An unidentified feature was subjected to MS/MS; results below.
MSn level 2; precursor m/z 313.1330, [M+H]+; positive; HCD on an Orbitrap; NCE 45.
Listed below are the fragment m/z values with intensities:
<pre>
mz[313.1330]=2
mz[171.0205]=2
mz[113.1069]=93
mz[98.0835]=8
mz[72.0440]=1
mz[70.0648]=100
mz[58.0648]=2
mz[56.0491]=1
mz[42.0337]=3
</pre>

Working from [M+H]+: M = 313.1330 - 1.0073 = 312.1257 Da.
20 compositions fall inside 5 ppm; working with C13H20N4O3S (+0.4 ppm; RDBE 6).
Fragments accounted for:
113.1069 C6H13N2+, loss of C7H8N2O3S
98.0835 C5H10N2+, loss of C8H11N2O3S
70.0648 C4H8N+, loss of C9H13N3O3S
42.0337 C2H4N+, loss of C11H17N3O3S
Fragment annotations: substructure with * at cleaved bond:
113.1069 *CN1CCN(C)CC1
98.0835 *N1CCN(C)CC1
The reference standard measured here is 2-(4-methylpiperazin-1-yl)-N-(4-sulfamoylphenyl)acetamide, C13H20N4O3S, CN1CCN(CC(=O)Nc2ccc(S(N)(=O)=O)cc2)CC1.
